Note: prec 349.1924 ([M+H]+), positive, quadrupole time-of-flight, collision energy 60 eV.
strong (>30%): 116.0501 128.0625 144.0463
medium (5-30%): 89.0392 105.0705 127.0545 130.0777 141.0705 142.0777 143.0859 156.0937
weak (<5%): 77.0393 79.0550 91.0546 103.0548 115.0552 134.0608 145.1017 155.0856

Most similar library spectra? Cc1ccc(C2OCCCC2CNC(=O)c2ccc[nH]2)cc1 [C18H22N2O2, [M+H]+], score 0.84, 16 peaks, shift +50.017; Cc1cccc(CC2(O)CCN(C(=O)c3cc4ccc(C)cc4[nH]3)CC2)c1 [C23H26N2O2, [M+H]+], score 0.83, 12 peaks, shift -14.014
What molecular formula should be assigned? C22H24N2O2
Formula, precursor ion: C22H25N2O2+
Double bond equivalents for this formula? 12
Top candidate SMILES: Cc1ccc(C2OCCCC2CNC(=O)c2ccc(CC#N)cc2)cc1
Which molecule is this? 4-(cyanomethyl)-N-{[2-(4-methylphenyl)oxan-3-yl]methyl}benzamide
